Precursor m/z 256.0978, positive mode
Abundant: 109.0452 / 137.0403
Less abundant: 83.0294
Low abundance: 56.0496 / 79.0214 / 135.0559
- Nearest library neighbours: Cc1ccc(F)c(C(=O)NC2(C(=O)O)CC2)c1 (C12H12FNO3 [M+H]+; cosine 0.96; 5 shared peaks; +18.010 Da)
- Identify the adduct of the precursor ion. [M+H]+
- Which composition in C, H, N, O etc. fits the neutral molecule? C12H14FNO4
- Formula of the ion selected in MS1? C12H15FNO4+
- Which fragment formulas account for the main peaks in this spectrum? 137.0403 C8H6FO+, 109.0452 C7H6F+
- Substructure-indicative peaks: 109.0452 = fluorobenzyl
- Resolved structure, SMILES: Cc1ccc(F)c(C(=O)NCC(C)(O)C(=O)O)c1
- Instrument: Orbitrap ID-X
- Which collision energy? NCE 60%
